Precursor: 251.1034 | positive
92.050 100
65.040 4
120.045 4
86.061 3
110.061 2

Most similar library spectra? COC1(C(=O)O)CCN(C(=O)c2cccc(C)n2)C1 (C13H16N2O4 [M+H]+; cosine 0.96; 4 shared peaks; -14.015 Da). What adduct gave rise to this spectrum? [M+H]+. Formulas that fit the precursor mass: C12H14N2O4 (+3.1 ppm), C10H16F2N2OS (+3.9 ppm), C12H14F4O (-7.8 ppm), C13H15FN2S (+8.5 ppm); 15 CHNOPSFCl formulas within 10 ppm. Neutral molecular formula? C12H14N2O4. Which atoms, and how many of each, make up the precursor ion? C12H15N2O4+. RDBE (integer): 7. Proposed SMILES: Cc1cccc(C(=O)N2CCOCC2C(=O)O)n1. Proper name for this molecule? 4-(6-methylpyridine-2-carbonyl)morpholine-3-carboxylic acid. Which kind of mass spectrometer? Bruker timsTOF Pro 2. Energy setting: 40 eV. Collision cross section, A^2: 153.0.
